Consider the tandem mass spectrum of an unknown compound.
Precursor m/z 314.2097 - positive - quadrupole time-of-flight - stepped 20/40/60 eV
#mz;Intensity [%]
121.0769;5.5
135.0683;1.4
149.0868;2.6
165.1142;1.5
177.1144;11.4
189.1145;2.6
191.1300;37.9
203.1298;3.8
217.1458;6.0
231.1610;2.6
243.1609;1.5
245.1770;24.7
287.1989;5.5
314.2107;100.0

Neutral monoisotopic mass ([M+H]+): 314.2097 - 1.0073 = 313.2024 Da
Formula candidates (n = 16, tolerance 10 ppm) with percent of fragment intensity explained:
C13H24FN7O -0.7 ppm, 78%
C16H23N7 +3.0 ppm, 96%
C11H29FN5O2P -6.0 ppm, 32%
C15H27N3O4 +7.2 ppm, 38%
C13H27N7S -7.8 ppm, 55%
Fragments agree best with C16H23N7, which has 9 rings plus double bonds and a +3.0 ppm error.
MS2 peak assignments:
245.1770 C14H21N4+, loss of C2H3N3
217.1458 C12H17N4+, loss of C4H7N3
203.1298 C11H15N4+, loss of C5H9N3
191.1300 C10H15N4+, loss of C6H9N3
177.1144 C9H13N4+, loss of C7H11N3
121.0769 C7H9N2+, loss of C9H15N5
Assign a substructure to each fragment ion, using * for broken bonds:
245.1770 *CC1CCCN(c2cc(N3CCCC3)ncn2)C1
217.1458 *CCCN(C*)c1cc(N2CCCC2)ncn1
Taken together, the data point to 4-(pyrrolidin-1-yl)-6-{3-[(1H-1,2,4-triazol-1-yl)methyl]piperidin-1-yl}pyrimidine (C16H23N7; c1nc(N2CCCC2)cc(N2CCCC(Cn3cncn3)C2)n1).
